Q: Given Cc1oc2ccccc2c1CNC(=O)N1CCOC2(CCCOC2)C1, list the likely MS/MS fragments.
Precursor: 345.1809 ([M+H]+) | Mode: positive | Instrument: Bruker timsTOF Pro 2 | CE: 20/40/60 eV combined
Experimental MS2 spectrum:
intense (30-100%):
145.065	184.097	213.124
moderate (5-30%):
97.066
faint (0-5%):
79.055	112.077	115.055	154.087	156.103	202.108
